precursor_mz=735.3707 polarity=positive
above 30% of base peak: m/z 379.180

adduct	[2M+Na]+
formula	C21H25FN2O2
precursor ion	C42H50F2N4NaO4+
fragments	379.180 C21H25FN2NaO2+
instrument	Bruker timsTOF Pro 2
collision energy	stepped 20/40/60 eV
ccs	263.3
